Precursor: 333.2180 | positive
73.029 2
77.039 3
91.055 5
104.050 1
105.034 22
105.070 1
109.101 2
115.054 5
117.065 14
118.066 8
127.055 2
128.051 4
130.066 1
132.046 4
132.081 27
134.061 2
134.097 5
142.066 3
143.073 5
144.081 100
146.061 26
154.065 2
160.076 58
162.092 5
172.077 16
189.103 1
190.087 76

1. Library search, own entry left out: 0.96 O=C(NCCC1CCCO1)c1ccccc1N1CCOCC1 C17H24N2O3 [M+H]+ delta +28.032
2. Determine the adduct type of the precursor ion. [M+H]+
3. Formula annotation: C19H28N2O3
4. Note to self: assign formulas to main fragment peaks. 190.087 C11H12NO2+; 160.076 C10H10NO+; 144.081 C10H10N+
5. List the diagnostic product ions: 105.034 = benzoyl
6. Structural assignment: O=C(NC(CCO)C1CCCC1)c1ccccc1N1CCOCC1
7. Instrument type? Bruker timsTOF Pro 2
8. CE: 40 eV
9. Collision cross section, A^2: 182.4
